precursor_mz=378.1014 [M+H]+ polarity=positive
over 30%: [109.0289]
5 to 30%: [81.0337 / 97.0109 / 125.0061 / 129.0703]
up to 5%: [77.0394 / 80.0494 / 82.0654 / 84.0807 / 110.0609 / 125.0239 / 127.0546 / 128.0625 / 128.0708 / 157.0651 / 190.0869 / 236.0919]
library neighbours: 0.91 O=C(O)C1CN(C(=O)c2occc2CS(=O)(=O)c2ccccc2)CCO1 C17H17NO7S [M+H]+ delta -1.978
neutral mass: 377.0933
formula: C18H19NO6S
diagnostic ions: 84.0807 = tetrahydropyridinium (piperidine type)
smiles: O=C(O)C1CCCN(C(=O)c2occc2CS(=O)(=O)c2ccccc2)C1
instrument: Bruker timsTOF Pro 2
collision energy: 60 eV
ccs: 182.1
